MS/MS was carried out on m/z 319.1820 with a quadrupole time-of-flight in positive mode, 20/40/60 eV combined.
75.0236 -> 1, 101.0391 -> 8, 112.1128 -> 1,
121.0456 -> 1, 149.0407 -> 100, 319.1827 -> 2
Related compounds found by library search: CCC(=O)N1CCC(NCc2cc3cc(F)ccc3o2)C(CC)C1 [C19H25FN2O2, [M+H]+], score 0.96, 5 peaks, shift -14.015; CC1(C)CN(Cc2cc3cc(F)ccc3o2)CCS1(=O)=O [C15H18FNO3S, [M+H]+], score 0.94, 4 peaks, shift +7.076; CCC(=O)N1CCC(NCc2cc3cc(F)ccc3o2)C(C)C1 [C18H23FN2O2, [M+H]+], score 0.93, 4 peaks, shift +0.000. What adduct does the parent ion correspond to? [M+H]+. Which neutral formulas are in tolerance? C18H23FN2O2 (+1.2 ppm), C8H24F2N8OS (-4.6 ppm), C14H19FN8 (+9.6 ppm); 24 CHNOPSFCl formulas within 10 ppm. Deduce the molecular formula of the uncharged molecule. C18H23FN2O2. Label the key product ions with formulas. 149.0407 C9H6FO+; 101.0391 C8H5+. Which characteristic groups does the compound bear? amide; secondary amine; benzene ring; piperidine; furan; aryl fluoride. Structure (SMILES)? N(Cc1cc2cc(F)ccc2o1)C1CCN(C(C)=O)CC1CC.
